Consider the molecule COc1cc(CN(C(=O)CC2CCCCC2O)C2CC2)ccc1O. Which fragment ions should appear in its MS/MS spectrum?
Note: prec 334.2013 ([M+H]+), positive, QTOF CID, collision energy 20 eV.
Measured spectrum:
strong (>30%): 137.0602 [C8H9O2+] 180.1388 [C11H18NO+] 198.1493 [C11H20NO2+]
medium (5-30%): 316.1917 [C19H26NO3+] 334.2018 [C19H28NO4+]
weak (<5%): 70.0659 [C4H8N+] 192.1389 [C12H18NO+]
